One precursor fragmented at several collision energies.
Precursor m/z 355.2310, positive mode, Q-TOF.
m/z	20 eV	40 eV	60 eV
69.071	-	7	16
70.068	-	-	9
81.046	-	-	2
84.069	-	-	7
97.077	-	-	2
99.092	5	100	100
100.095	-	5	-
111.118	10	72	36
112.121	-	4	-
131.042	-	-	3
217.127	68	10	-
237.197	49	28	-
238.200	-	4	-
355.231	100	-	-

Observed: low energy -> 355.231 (C18H29F2N4O+) base peak; high energy -> 99.092 (C5H11N2+) base peak.
Q: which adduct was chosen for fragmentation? [M+H]+
Assign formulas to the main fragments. 237.197 C14H25N2O+, 217.127 C9H15F2N4+, 111.118 C8H15+, 99.092 C5H11N2+, 69.071 C5H9+
Which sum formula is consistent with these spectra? C18H28F2N4O
Predicted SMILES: CC1(C)CCCCC1C(=O)N1CCN(Cc2nccn2C(F)F)CC1
